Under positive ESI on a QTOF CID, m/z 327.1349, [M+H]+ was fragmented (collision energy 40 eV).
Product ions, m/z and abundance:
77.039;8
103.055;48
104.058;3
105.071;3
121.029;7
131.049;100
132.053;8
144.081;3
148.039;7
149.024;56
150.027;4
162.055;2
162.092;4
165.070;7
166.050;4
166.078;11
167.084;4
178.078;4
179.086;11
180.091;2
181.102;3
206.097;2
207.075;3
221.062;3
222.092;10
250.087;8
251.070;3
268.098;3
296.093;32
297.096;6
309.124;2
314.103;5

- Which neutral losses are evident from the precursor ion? CH5N (methylamine) to 296.093
- Write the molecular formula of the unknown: C18H18N2O4
- Any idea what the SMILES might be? CNC(=O)c1cccc(CCNC(=O)c2ccc(C(=O)O)cc2)c1
